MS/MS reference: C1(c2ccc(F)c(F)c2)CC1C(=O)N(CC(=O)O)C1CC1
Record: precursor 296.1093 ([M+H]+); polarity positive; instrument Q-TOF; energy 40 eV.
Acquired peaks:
116.071;7 (C5H10NO2+)
127.036;37 (C7H5F2+)
133.046;55
143.030;8
151.036;19 (C9H5F2+)
153.052;65 (C9H7F2+)
161.040;6
163.036;100 (C10H5F2+)
180.038;2 (C10H6F2O+)
181.047;29 (C10H7F2O+)
191.042;19
